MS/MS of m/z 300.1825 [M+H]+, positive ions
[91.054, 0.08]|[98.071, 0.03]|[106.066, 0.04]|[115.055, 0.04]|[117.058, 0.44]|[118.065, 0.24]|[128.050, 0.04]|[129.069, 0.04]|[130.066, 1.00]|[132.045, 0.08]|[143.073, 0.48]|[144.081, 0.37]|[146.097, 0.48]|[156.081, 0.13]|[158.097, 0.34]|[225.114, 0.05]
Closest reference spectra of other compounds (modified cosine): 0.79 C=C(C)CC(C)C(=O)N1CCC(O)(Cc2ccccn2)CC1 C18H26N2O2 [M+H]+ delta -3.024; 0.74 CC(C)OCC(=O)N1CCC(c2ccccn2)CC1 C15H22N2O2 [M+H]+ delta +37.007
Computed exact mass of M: 299.1746
Write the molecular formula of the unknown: C16H21N5O
Major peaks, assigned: 146.097 C10H12N+; 143.073 C10H9N+; 130.066 C9H8N+
What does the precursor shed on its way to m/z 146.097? C6H10N4O
Annotation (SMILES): CCc1nc(CN2c3ccccc3C(C(N)=O)CC2C)n[nH]1
Name: 1-[(5-ethyl-1H-1,2,4-triazol-3-yl)methyl]-2-methyl-1,2,3,4-tetrahydroquinoline-4-carboxamide
Which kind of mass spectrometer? Bruker timsTOF Pro 2
Energy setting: 60 eV
Collision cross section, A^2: 167.2
